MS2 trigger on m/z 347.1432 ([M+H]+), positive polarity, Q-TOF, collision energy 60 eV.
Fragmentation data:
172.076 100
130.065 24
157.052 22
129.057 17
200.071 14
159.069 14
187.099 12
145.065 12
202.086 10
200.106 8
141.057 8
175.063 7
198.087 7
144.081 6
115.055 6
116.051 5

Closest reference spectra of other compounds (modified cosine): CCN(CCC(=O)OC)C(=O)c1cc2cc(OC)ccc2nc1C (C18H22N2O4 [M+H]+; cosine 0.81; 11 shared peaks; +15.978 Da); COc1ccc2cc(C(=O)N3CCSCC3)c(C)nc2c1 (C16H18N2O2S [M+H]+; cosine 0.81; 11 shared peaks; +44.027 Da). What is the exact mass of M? 346.1351. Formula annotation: C18H22N2O3S. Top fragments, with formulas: 202.086 C12H12NO2+; 200.071 C12H10NO2+; 172.076 C11H10NO+; 159.069 C10H9NO+; 157.052 C10H7NO+; 144.081 C10H10N+; 130.065 C9H8N+; 129.057 C9H7N+. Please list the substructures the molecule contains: amide, methoxy, benzene ring, pyridine. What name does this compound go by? 4-(7-methoxy-2-methylquinoline-3-carbonyl)-7-methyl-1lambda4,4-thiazepan-1-one. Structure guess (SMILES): COc1ccc2cc(C(=O)N3CCC(C)S(=O)CC3)c(C)nc2c1.
